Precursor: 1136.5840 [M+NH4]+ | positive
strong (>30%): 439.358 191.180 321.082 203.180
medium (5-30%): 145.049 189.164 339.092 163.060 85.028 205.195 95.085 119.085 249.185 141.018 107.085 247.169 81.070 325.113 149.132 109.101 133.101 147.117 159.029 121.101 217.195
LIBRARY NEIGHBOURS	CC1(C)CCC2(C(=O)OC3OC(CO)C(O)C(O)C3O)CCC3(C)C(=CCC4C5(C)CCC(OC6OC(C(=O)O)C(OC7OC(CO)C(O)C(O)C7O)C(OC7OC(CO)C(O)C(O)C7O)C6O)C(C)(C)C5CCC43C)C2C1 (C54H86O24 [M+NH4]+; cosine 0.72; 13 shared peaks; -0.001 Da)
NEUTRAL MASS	1118.5509
FORMULA	C54H86O24
CLASS	Lipids and lipid-like molecules > Prenol lipids > Terpene glycosides
NP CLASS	Terpenoids; Triterpenoids; Oleanane triterpenoids
SMILES	CC1(C)CCC2(C(=O)OC3OC(CO)C(O)C(O)C3O)CCC3(C)C(=CCC4C5(C)CCC(OC6OC(C(=O)O)C(OC7OC(CO)C(O)C(O)C7O)C(O)C6OC6OC(CO)C(O)C(O)C6O)C(C)(C)C5CCC43C)C2C1
INSTRUMENT	Orbitrap ID-X, MSn scans merged into one pseudo-MS2
COLLISION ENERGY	NCE 15/20/40/60 merged
